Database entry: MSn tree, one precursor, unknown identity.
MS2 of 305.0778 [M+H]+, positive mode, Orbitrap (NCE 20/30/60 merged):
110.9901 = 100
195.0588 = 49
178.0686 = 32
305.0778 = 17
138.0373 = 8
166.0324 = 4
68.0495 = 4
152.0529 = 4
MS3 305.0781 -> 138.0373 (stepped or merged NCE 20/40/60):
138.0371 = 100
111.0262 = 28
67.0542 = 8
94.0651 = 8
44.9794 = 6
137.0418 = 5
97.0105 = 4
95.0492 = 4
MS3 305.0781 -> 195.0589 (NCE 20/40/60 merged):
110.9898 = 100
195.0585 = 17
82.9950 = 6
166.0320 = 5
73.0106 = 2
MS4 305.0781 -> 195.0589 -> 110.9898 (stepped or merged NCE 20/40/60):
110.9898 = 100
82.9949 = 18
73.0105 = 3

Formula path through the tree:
C15H17N2OS2+ -(C8H9NOS)-> C7H8NS+
C15H17N2OS2+ -(C6H6S)-> C9H11N2OS+ -(C4H8N2)-> C5H3OS+
formula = C15H16N2OS2
smiles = O=C(c1ccsc1)N1CC(N2CCc3sccc3C2)C1
